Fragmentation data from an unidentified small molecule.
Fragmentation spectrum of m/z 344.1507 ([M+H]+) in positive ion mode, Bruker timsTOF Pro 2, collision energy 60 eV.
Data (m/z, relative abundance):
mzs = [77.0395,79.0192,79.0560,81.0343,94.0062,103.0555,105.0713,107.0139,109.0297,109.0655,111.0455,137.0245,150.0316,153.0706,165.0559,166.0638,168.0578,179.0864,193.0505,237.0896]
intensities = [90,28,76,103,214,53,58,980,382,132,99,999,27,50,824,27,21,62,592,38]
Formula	C19H21NO5
Smiles	O1CCOc2cc(C(=O)NCc3ccccc3COC)cc(OC)c21
